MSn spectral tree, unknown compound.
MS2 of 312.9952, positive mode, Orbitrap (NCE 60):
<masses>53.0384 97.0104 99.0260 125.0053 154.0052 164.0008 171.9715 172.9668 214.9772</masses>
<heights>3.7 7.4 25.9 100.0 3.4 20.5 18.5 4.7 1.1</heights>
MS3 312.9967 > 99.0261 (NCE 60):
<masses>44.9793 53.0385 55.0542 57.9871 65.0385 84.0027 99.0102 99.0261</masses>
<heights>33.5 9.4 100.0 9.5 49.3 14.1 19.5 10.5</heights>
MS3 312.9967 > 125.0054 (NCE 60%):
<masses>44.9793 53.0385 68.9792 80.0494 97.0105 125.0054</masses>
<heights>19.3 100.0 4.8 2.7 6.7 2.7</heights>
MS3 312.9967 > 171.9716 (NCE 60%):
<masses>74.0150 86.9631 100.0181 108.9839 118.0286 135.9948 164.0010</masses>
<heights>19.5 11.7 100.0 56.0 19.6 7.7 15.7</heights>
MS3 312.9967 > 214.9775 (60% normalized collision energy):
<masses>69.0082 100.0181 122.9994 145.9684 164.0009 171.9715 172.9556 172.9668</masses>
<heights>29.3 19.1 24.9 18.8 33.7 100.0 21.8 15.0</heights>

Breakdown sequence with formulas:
C13H11Cl2N2OS+ -(C8H4Cl2N2O)-> C5H7S+
C13H11Cl2N2OS+ -(C7H6Cl2N2)-> C6H5OS+
C13H11Cl2N2OS+ -(C6H7NOS)-> C7H4Cl2N+
C13H11Cl2N2OS+ -(C5H6S)-> C8H5Cl2N2O+
Adduct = [M+H]+
Formula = C13H10Cl2N2OS
Smiles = Cc1ccsc1C(=O)NN=Cc1c(Cl)cccc1Cl
